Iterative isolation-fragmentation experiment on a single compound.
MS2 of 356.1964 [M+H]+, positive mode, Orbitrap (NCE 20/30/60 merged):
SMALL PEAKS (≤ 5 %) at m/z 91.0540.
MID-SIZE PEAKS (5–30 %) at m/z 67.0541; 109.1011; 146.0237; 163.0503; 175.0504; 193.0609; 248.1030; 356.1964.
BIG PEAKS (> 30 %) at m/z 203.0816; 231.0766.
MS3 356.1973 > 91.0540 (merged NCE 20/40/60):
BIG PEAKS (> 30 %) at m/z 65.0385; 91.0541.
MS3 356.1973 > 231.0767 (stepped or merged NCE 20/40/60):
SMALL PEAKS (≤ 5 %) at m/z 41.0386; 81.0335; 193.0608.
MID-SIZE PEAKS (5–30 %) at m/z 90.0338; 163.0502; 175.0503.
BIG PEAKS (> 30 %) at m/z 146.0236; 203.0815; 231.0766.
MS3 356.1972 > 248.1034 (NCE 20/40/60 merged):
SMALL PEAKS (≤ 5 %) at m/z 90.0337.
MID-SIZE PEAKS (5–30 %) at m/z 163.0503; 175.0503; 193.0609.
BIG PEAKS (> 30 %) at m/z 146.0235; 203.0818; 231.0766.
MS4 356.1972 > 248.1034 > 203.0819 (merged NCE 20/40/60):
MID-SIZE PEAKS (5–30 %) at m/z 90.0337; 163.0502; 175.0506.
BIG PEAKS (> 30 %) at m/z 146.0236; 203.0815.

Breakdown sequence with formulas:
C20H26N3O3+ -(C13H19N3O3)-> C7H7+
C20H26N3O3+ -(C8H15N)-> C12H11N2O3+
C20H26N3O3+ -(C8H12)-> C12H14N3O3+ -(CH3NO)-> C11H11N2O2+
Formula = C20H25N3O3
Smiles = O=C(CCCn1c(=O)[nH]c2ccccc2c1=O)NCCC1=CCCCC1
